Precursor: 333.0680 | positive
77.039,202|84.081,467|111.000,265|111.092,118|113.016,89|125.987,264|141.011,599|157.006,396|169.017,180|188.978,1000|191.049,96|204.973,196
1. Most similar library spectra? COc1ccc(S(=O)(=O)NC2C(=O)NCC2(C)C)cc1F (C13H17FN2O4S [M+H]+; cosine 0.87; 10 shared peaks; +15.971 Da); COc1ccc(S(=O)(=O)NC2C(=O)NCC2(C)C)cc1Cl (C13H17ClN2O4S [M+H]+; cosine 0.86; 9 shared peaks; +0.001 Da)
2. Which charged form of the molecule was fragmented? [M+H]+
3. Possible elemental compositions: C9H15F6O4P (-1.5 ppm), C13H23Cl2FS2 (+1.5 ppm), C13H17ClN2O4S (+2.9 ppm), C12H14F2N4OS2 (+9.1 ppm); 103 CHNOPSFCl formulas within 10 ppm
4. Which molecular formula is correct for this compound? C13H17ClN2O4S
5. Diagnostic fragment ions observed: 77.039 = phenyl
6. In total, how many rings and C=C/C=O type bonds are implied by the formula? 6
7. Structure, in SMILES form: c1cc(OC)c(Cl)cc1S(=O)(=O)NC1CCCCNC1=O
8. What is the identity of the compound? 3-chloro-4-methoxy-N-(2-oxoazepan-3-yl)benzene-1-sulfonamide
9. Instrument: Bruker timsTOF Pro 2
10. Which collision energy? 40 eV
11. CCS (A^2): 174.0
